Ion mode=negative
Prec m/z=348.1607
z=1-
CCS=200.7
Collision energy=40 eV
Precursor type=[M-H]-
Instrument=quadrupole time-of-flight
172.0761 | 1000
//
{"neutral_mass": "349.1678", "formula": "C22H23NO3", "fragments": "172.0761 C11H10NO-", "smiles": "CCC(CNC(=O)C1C2Cc3ccccc3C21)(C(=O)O)c1ccccc1", "name": "2-[({1H,1aH,6H,6aH-cyclopropa[a]inden-1-yl}formamido)methyl]-2-phenylbutanoic acid"}
